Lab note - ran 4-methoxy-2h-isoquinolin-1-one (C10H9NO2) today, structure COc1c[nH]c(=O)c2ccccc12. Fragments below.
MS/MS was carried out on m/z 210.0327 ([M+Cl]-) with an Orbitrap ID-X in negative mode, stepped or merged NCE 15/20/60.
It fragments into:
- dominant, above 30% of base peak: 159.0325 [C9H5NO2-]	174.0558 [C10H8NO2-]
- minor, below 5%: 131.0377 [C8H5NO-]
